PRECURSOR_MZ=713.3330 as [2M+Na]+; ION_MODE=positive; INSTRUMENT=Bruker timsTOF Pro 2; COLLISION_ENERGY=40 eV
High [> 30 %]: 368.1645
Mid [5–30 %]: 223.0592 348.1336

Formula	C15H27N3O4S
Groups	amide, sulfonamide, piperazine
Smiles	CN(C)S(=O)(=O)CCC(=O)N1CCN(C(=O)C2CC2)CC1(C)C
